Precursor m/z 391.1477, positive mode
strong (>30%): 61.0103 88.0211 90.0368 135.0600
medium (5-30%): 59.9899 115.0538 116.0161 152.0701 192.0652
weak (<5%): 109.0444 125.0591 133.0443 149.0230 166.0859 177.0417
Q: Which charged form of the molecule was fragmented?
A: [M+H]+
Q: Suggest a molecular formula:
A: C20H23FN2O3S
Q: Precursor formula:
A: C20H24FN2O3S+
Q: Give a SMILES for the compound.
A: COc1ccc(NC(=O)N2CCSC(c3ccccc3F)CC2)cc1OC
Q: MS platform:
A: Orbitrap ID-X
Q: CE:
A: NCE 60
